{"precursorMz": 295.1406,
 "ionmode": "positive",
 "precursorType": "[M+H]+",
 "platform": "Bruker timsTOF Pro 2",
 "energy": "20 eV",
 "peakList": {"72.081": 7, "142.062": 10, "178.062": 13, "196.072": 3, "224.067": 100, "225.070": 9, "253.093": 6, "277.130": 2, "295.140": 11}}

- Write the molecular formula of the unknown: C13H18N4O4
- SMILES: CC(C)N1CC(C(=O)Nc2ccn(CC(=O)O)n2)CC1=O
